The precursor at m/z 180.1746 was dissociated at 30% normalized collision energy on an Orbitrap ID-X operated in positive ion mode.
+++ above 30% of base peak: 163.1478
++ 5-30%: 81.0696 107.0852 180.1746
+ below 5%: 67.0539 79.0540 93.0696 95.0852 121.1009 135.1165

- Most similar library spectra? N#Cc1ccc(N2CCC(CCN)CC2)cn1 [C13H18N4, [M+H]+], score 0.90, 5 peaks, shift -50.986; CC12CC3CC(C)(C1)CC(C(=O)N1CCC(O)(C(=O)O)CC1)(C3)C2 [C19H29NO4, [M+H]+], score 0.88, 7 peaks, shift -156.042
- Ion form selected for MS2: [M+H]+
- What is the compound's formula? C12H21N
- Precursor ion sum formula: C12H22N+
- Main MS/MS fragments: 163.1478 C12H19+; 135.1165 C10H15+; 121.1009 C9H13+; 107.0852 C8H11+; 81.0696 C6H9+
- RDBE: 3
- Compound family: Amines
- Which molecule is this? rimantadine
- Best-matching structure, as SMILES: CC(N)C12CC3CC(CC(C3)C1)C2
